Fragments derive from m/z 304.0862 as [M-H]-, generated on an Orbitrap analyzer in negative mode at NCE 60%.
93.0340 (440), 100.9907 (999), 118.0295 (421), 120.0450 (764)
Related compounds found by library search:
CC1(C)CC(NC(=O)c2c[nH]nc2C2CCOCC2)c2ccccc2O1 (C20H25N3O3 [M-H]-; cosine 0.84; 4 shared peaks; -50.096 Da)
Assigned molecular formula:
C15H16ClN3O2
Annotated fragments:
120.0450 C7H6NO-, 100.9907 C3H2ClN2-, 93.0340 C6H5O-
Structure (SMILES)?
CC(C(=O)NC1CCOc2ccccc21)n1cc(Cl)cn1
